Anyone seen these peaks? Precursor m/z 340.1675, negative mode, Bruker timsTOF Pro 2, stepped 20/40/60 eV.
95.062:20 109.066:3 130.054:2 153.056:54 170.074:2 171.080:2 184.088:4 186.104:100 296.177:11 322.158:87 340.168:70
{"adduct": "[M-H]-", "candidate_formulas": "C19H23N3O3 (+2.4 ppm), C15H27F3NO2P (+4.8 ppm), C19H23F4N (-5.5 ppm); 41 CHNOPSFCl formulas within 10 ppm", "formula": "C19H23N3O3", "smiles": "Cc1cc(C)n(-c2cccc(NC(=O)C3CCC(C(=O)O)CC3)c2)n1"}
